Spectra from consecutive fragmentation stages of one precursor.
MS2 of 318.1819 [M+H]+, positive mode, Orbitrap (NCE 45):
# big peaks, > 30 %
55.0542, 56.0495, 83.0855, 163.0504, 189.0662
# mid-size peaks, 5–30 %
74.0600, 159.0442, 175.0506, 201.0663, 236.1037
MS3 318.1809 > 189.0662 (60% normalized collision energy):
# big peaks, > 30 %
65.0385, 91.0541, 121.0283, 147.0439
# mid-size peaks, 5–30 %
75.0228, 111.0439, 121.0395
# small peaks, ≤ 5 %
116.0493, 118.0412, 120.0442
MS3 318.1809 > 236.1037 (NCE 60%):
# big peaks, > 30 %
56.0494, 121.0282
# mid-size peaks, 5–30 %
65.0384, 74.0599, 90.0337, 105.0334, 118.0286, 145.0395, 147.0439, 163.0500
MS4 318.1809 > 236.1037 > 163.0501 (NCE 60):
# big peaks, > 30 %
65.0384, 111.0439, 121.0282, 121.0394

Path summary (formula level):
C17H24N3O3+ -(C7H15NO)-> C10H9N2O2+
C17H24N3O3+ -(C6H10)-> C11H14N3O3+ -(C3H7NO)-> C8H7N2O2+
Formula: C17H23N3O3
Name: 1-(cyclohexylamino)-3-[4-(1,3,4-oxadiazol-2-yl)phenoxy]propan-2-ol
Smiles: c1(-c2ccc(OCC(O)CNC3CCCCC3)cc2)nnco1
